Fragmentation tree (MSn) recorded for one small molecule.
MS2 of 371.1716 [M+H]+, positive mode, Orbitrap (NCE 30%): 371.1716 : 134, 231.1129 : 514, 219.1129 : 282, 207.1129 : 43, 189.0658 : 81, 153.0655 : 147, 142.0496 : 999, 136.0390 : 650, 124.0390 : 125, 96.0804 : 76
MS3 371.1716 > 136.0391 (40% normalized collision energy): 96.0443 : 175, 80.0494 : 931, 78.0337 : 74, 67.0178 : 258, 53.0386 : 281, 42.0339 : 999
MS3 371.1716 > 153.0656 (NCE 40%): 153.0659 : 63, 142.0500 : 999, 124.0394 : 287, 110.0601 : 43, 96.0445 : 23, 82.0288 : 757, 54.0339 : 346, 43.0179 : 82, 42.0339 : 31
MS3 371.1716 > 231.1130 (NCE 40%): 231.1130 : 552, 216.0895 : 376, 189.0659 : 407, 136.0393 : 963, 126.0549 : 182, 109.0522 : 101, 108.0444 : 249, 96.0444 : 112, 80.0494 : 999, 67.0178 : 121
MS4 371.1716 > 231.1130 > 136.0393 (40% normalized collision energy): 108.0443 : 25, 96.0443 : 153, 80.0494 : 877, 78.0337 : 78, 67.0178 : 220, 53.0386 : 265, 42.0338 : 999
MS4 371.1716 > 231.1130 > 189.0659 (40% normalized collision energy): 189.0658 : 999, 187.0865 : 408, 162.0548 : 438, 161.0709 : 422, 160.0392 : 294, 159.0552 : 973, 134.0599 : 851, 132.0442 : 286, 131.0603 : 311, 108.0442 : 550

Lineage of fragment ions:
C19H23N4O4+ -(C12H17N3O2)-> C7H6NO2+
C19H23N4O4+ -(C12H14N2O2)-> C7H9N2O2+
C19H23N4O4+ -(C6H8N2O2)-> C13H15N2O2+ -(C6H9N)-> C7H6NO2+
C19H23N4O4+ -(C6H8N2O2)-> C13H15N2O2+ -(C3H6)-> C10H9N2O2+
FORMULA	C19H22N4O4
SMILES	Cc1nc(C(=O)N2CC3(CCN(C(=O)c4ccn(C)c(=O)c4)C3)C2)c(C)o1
